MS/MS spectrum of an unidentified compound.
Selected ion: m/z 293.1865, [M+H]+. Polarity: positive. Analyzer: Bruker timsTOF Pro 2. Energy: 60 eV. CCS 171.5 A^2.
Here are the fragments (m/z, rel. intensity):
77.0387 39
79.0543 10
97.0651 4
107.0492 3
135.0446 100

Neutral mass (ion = [M+H]+): 293.1865 - 1.0073 = 292.1792 Da.
My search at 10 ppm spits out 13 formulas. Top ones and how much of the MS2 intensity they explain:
C9H24N8OS -0.5 ppm, 73%
C16H24N2O3 +1.8 ppm, 100%
C11H25ClN6O +4.7 ppm, 66%
C14H21FN6 -6.7 ppm, 36%
The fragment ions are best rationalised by C16H24N2O3 (delta +1.8 ppm, RDBE 6).
Assign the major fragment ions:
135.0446 C8H7O2+, loss of C8H18N2O
107.0492 C7H7O+, loss of C9H18N2O2
97.0651 C6H9O+, loss of C10H16N2O2
79.0543 C6H7+, loss of C10H18N2O3
77.0387 C6H5+, loss of C10H20N2O3
The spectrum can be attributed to N-{[4-(dimethylamino)oxan-4-yl]methyl}-4H,5H,6H-cyclopenta[c]furan-1-carboxamide, C16H24N2O3, CN(C)C1(CNC(=O)c2occ3c2CCC3)CCOCC1.
